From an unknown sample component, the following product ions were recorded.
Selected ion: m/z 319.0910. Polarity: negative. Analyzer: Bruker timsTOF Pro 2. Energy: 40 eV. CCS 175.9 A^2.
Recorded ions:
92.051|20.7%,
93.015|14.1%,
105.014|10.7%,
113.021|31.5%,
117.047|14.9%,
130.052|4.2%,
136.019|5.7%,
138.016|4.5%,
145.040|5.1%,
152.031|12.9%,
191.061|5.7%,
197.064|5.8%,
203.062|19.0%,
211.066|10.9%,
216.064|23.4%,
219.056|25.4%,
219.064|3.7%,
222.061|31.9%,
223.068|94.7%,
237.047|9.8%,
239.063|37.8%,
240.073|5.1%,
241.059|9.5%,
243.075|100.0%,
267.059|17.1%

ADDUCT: [M-H]-
NEUTRAL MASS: 320.0972
PRECURSOR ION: C16H13F2N2O3-
FRAGMENTS: 243.075 C14H9F2N2-; 219.056 C14H7N2O-; 152.031 C8H4F2N-; 113.021 C6H3F2-; 93.015 C6H2F-
FORMULA: C16H14F2N2O3
RDBE: 10
SMILES: COC(=O)C(NC(=O)c1cncc(C)c1)c1ccc(F)cc1F
